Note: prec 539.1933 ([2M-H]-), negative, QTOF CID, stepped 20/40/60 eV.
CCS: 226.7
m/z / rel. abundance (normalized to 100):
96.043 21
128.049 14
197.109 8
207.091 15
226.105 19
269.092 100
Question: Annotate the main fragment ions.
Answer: 269.092 C15H13N2O3-; 207.091 C14H11N2-; 197.109 C13H13N2-; 128.049 C9H6N-
Question: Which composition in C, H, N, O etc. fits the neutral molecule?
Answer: C15H14N2O3
Question: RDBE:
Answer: 10
Question: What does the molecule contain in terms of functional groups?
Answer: carboxylic acid, amide, benzene ring, pyridine
Question: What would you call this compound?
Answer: 2-[N-(prop-2-en-1-yl)-1-(quinolin-6-yl)formamido]acetic acid
Question: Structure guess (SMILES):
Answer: C=CCN(CC(=O)O)C(=O)c1ccc2ncccc2c1
